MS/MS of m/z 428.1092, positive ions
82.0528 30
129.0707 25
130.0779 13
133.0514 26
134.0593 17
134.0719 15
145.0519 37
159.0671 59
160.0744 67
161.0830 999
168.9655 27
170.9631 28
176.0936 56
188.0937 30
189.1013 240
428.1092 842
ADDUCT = [M+H]+
FORMULA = C20H22BrN5O
SMILES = Brc1cccc(C2(CNc3ccc4nnc(C5CC5)n4n3)CCOCC2)c1
INSTRUMENT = Bruker timsTOF Pro 2
COLLISION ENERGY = stepped 20/40/60 eV
CCS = 192.0
